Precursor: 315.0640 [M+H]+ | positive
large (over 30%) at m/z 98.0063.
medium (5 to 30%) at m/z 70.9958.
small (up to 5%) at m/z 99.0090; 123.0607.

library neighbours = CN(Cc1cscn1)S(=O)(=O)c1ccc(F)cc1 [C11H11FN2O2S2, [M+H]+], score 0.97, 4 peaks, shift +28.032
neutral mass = 314.0559
candidate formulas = C13H12F6S (+1.1 ppm), C8H16ClF4N2O2P (-2.2 ppm), C13H15FN2O2S2 (+2.6 ppm), C9H12F6O5 (-6.9 ppm); 80 CHNOPSFCl formulas within 10 ppm
formula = C13H15FN2O2S2
precursor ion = C13H16FN2O2S2+
rdbe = 7
smiles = Cc1cc(S(=O)(=O)N(C)Cc2cscn2)cc(C)c1F
instrument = Bruker timsTOF Pro 2
collision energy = 40 eV
ccs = 171.4
